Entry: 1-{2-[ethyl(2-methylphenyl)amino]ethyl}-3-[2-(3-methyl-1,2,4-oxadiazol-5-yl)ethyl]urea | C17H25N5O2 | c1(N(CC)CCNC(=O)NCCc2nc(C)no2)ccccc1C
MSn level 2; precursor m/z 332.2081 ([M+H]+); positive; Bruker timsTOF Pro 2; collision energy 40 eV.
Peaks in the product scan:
**30-100%** 87.056 / 111.056
**5-30%** 99.056 / 120.081 / 134.097 / 135.105 / 162.128 / 177.102 / 205.134
**0-5%** 132.081 / 147.104 / 176.094
Collision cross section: 180.1
